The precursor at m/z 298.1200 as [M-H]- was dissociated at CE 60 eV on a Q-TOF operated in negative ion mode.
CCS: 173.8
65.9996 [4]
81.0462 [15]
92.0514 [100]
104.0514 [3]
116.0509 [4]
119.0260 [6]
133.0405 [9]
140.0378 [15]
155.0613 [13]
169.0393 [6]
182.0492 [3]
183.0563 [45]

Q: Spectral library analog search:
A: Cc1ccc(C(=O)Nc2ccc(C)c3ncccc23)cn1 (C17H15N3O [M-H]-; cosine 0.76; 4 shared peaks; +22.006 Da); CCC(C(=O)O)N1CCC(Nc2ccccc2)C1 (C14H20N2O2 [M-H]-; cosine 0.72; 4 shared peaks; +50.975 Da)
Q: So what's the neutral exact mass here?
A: 299.1270
Q: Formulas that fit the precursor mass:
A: C16H17N3O3 (+1.0 ppm), C13H24ClF2NS (-4.4 ppm), C15H22ClNO3 (-5.2 ppm), C9H22FN5OS2 (+7.7 ppm), C12H23ClFNO4 (-9.0 ppm); 32 CHNOPSFCl formulas within 10 ppm
Q: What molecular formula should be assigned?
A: C16H17N3O3
Q: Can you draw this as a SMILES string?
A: Cc1c(C(=O)N(CC(=O)O)C2CC2)cnn1-c1ccccc1
